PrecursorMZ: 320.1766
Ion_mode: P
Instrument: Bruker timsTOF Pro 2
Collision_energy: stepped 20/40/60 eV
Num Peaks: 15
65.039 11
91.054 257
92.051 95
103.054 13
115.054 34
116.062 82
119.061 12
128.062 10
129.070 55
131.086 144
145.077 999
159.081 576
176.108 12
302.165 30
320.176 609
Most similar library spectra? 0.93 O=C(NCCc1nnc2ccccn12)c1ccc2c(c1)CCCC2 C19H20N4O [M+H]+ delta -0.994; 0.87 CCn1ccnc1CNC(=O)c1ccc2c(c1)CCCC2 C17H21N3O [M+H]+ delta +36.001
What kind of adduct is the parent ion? [M+H]+
Elemental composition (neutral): C20H21N3O
Which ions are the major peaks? 159.081 C11H11O+; 145.077 C9H9N2+; 131.086 C10H11+; 92.051 C6H6N+; 91.054 C7H7+
What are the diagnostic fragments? 91.054 = benzyl/tropylium
What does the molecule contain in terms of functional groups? amide, benzene ring, imidazole
Proposed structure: c12cc(C(=O)NCCc3nc4ccccc4[nH]3)ccc1CCCC2
Q: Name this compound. N-[2-(1H-1,3-benzodiazol-2-yl)ethyl]-5,6,7,8-tetrahydronaphthalene-2-carboxamide
